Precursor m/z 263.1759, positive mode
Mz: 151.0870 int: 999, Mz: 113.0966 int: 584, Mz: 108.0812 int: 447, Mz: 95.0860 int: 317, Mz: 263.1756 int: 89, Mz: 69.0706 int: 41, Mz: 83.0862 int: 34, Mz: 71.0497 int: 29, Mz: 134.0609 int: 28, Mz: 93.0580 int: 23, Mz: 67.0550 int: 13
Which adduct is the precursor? [M+H]+. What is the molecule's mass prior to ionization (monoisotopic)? 262.1681. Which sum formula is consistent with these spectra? C15H22N2O2. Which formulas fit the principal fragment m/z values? 151.0870 C8H11N2O+; 113.0966 C7H13O+; 108.0812 C7H10N+; 95.0860 C7H11+; 83.0862 C6H11+; 69.0706 C5H9+. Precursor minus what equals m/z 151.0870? C7H12O. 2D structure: Cc1c(NC(C)C2CCOCC2)cccc1C(N)=O. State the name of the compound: 2-methyl-3-{[1-(oxan-4-yl)ethyl]amino}benzamide. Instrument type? Bruker timsTOF Pro 2. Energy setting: 20 eV. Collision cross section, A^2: 164.4.
